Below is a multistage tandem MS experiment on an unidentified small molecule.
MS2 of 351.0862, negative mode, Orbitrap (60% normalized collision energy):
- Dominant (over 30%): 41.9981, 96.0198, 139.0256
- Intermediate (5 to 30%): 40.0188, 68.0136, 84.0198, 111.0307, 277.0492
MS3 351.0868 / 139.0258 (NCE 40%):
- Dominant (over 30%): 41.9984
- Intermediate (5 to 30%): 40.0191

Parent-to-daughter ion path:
C15H16ClN4O4-, minus C11H13ClO2 gives C4H3N4O2-
adduct	[M+HCOO]-
formula	C14H15ClN4O2
smiles	O=C(NCc1n[nH]c(=O)[nH]1)C1(c2cccc(Cl)c2)CCC1
